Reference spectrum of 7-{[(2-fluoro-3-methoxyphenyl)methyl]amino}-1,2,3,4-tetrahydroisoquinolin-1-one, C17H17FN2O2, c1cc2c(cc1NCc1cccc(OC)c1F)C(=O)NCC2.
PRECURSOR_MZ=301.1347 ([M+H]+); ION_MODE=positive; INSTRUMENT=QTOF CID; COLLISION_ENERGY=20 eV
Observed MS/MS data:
139.0558,100 (C8H8FO+)
161.0713,6 (C9H9N2O+)
175.0870,15 (C10H11N2O+)
258.1293,17 (C16H17FNO+)
281.1288,4 (C17H17N2O2+)
301.1353,96 (C17H18FN2O2+)
Ion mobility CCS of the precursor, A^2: 167.2
